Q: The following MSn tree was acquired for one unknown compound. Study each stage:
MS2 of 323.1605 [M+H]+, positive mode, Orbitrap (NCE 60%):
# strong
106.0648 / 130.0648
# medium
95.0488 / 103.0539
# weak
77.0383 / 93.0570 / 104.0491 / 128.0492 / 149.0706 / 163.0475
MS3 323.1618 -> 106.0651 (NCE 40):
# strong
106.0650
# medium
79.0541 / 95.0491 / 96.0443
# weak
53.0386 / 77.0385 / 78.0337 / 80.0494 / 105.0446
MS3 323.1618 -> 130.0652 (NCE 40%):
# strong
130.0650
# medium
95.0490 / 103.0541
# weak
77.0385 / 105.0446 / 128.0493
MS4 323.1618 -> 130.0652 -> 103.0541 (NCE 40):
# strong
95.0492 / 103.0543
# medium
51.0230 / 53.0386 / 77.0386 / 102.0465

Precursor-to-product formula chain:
C17H19N6O+ -(C10H11N5O)-> C7H8N+
Q: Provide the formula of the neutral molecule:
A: C17H18N6O
Q: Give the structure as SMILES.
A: O=C(NCCc1ccncc1)NCc1cn(-c2ccccc2)nn1
